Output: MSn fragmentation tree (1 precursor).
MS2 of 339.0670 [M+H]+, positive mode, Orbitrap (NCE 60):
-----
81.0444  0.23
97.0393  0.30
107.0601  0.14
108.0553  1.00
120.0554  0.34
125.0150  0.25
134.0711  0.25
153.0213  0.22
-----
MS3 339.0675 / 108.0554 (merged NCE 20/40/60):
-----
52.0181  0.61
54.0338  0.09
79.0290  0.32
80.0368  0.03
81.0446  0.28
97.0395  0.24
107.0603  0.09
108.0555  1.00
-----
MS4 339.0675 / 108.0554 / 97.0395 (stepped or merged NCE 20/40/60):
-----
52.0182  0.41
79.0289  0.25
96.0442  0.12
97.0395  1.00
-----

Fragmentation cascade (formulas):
C14H16ClN4O2S+, minus C9H10ClNO2S gives C5H6N3+
Formula: C14H15ClN4O2S
Smiles: O=S(=O)(NC1CN(c2cnccn2)C1)c1ccc(C)c(Cl)c1
